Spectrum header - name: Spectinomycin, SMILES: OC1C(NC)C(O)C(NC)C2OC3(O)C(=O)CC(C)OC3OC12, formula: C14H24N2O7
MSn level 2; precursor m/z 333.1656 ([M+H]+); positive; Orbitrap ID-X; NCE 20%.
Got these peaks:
| m/z | rel. int. | ion |
|---|---|---|
| 98.0597 | 16 | C5H8NO+ |
| 116.0702 | 23 | C5H10NO2+ |
| 140.0702 | 13 | C7H10NO2+ |
| 158.0807 | 24 | C7H12NO3+ |
| 189.1228 | 10 | C8H17N2O3+ |
| 333.1654 | 100 | C14H25N2O7+ |
